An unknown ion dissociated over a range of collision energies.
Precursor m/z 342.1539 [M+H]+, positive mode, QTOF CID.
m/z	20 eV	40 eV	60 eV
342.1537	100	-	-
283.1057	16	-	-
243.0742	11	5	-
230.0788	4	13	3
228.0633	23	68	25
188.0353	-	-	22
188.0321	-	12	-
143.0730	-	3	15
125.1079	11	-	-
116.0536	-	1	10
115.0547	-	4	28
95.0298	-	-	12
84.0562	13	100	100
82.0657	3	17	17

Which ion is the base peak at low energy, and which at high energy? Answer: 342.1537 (C15H19F3N5O+) and 84.0562 (C3H6N3+), respectively.
{"fragments": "243.0742 C11H10F3N2O+, 230.0788 C11H11F3NO+, 228.0633 C11H9F3NO+, 188.0321 C8H5F3NO+, 115.0547 C9H7+, 84.0562 C3H6N3+, 82.0657 C5H8N+", "formula": "C15H18F3N5O", "smiles": "Cn1nncc1CNC1CCN(c2cccc(OC(F)(F)F)c2)C1"}
